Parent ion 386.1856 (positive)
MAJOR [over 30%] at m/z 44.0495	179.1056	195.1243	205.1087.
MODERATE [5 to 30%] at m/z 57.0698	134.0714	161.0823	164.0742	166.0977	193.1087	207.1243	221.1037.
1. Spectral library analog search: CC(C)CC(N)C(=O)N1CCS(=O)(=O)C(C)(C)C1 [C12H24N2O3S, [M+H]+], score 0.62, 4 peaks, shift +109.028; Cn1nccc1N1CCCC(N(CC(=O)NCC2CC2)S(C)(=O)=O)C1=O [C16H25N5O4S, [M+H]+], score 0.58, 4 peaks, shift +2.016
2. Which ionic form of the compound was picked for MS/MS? [M+H]+
3. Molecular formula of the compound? C16H27N5O4S
4. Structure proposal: CCCCS(=O)(=O)N(C)CC(=O)NCc1nccc(N2CCOCC2)n1
5. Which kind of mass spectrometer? Orbitrap ID-X
6. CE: NCE 60
